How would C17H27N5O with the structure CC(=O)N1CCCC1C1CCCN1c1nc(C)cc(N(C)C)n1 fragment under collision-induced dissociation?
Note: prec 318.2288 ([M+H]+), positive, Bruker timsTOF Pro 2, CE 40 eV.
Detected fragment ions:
strong (>30%): 165.1141
medium (5-30%): 79.0544 124.1125 136.0874 153.1139 205.1451 276.2186 318.2295
CCS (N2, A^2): 173.2
